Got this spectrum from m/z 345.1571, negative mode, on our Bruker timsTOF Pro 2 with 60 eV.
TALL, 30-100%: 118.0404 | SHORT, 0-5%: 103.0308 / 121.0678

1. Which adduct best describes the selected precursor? [M+HCOO]-
2. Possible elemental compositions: C16H20N4O2 (+0.9 ppm), C9H20N10S (-1.4 ppm), C12H25FO7 (+1.6 ppm), C9H17FN10O (+6.0 ppm); 27 CHNOPSFCl formulas within 10 ppm
3. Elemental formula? C16H20N4O2
4. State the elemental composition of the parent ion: C17H21N4O4-
5. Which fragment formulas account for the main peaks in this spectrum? 118.0404 C6H4N3-
6. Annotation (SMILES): N1(c2ccnc(C#N)c2)CCC(C2OCCC2C(N)=O)CC1
